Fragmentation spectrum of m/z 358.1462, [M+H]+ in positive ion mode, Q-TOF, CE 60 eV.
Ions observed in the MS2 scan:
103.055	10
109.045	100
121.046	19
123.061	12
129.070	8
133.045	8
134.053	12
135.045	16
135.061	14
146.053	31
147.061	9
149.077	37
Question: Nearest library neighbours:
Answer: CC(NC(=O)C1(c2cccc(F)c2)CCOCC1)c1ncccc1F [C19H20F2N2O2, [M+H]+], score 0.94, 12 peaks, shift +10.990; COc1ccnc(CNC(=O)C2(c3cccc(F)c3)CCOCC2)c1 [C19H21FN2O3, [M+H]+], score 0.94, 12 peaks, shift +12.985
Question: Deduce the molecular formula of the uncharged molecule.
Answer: C20H20FNO4
Question: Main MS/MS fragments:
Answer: 149.077 C10H10F+, 146.053 C10H7F+, 109.045 C7H6F+
Question: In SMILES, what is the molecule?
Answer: OC(=O)c1cccc(CNC(=O)C2(c3cccc(F)c3)CCOCC2)c1
